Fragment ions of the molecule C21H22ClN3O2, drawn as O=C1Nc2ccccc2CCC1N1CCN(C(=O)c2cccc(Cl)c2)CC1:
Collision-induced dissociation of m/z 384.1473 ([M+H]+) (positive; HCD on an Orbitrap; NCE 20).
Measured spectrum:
               m/z  RelativeIntensity                Ion
========================================================
          106.0651                5.0             C7H8N+
          132.0807               88.0            C9H10N+
          182.0369                3.3          C9H9ClNO+
          203.1180                6.4         C12H15N2O+
          225.0790                6.2       C11H14ClN2O+
          228.1497               20.7          C14H18N3+
          384.1469              100.0      C21H23ClN3O2+
